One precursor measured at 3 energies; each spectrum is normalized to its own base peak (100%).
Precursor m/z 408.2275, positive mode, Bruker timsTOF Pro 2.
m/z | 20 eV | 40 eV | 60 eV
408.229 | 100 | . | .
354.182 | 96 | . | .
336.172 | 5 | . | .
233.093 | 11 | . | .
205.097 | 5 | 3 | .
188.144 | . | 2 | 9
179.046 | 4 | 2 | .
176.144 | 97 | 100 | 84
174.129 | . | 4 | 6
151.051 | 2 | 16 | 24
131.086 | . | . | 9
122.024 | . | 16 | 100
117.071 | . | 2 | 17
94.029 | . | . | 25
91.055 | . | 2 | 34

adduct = [M+Na]+
fragments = 354.182 C20H24N3O3+; 117.071 C9H9+; 94.029 C5H4NO+; 91.055 C7H7+
formula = C22H31N3O3
smiles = C(Cc1c(C)oc2ccccc12)NC(=O)N1CCC(C)(N2CCOCC2)CC1
